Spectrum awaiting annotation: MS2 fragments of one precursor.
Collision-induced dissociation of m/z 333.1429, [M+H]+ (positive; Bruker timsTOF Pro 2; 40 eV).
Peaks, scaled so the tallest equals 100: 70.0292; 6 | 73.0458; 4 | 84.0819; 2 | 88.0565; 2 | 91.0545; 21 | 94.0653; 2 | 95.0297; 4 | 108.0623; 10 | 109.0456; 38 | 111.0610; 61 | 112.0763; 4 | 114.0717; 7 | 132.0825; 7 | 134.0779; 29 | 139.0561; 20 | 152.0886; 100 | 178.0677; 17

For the [M+H]+ case the neutral comes to 333.1429 - 1.0073 = 332.1356 Da.
Mass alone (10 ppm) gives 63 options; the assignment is C15H19F3N2O3, error +2.5 ppm, RDBE 6.
Explained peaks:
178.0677 C7H10F2NO2+, loss of C8H10FNO
152.0886 C6H12F2NO+, loss of C9H8FNO2
134.0779 C6H10F2N+, loss of C9H10FNO3
111.0610 C4H9F2O+, loss of C11H11FN2O2
109.0456 C4H7F2O+, loss of C11H13FN2O2
108.0623 C4H8F2N+, loss of C11H12FNO3
91.0545 C7H7+, loss of C8H13F3N2O3; benzyl/tropylium
Portions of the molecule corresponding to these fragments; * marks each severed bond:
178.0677 *C(=O)N1CCOC(C)(C(F)F)C1
152.0886 *N1CCOC(C)(C(F)F)C1
Identified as CC1(C(F)F)CN(C(=O)NCc2ccc(CO)c(F)c2)CCO1 (molecular formula C15H19F3N2O3).
